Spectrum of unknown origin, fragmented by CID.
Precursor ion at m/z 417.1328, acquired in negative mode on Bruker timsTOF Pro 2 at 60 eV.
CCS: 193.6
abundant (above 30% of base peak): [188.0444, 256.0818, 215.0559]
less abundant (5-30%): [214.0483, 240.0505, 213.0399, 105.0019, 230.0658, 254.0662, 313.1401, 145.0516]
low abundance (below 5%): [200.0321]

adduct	[M-H]-
formula	C16H21F3N6O2S
groups	aniline nitrogen; sulfonamide; piperidine; trifluoromethyl
smiles	Cc1c(NC2CCN(S(=O)(=O)C3CC3)CC2)nn2c(C(F)(F)F)nnc2c1C
